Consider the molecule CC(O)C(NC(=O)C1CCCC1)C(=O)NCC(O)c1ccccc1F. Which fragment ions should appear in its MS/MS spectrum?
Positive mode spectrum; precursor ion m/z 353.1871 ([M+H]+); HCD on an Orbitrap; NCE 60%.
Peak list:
mass,Relative intensity %,ion
41.038,4,C3H5+
56.049,12,C3H6N+
69.070,100,C5H9+
74.060,43,C3H8NO+
84.044,2,C4H6NO+
91.054,10,C7H7+
97.064,10,C6H9O+
109.045,2,C7H6F+
118.065,28,C8H8N+
121.044,3,C8H6F+
138.071,37,C8H9FN+
176.087,2,C11H11FN+
